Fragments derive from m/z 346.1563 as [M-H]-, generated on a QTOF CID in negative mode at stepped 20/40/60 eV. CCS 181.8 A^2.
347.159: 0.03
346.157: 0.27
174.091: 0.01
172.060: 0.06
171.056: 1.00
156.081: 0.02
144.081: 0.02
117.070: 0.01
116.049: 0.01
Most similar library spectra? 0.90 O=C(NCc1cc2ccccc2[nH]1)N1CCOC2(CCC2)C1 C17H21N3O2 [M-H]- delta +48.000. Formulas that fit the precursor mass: C21H21N3O2 (+0.6 ppm), C14H21N9S (-1.4 ppm), C12H28Cl2FN5O (-5.5 ppm); 52 CHNOPSFCl formulas within 10 ppm. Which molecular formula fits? C21H21N3O2. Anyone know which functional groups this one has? urea, benzene ring, indole, pyrrolidine. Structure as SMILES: O=C(NCc1cccc2cc[nH]c12)N1CCC2(C1)OCc1ccccc12.
